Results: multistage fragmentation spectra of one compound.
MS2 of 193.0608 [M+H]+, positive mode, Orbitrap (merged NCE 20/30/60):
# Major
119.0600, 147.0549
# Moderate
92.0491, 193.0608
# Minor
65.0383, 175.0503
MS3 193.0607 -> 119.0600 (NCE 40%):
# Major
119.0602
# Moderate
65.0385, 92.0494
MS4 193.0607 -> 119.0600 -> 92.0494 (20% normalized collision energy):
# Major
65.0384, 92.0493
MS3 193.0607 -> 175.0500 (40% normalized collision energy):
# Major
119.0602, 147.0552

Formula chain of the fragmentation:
C9H9N2O3+ -(C2H2O3)-> C7H7N2+ -(CHN)-> C6H6N+
C9H9N2O3+ -(H2O)-> C9H7N2O2+
1. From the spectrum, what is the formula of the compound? C9H8N2O3
2. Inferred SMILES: O=C(O)Cn1c(=O)[nH]c2ccccc21
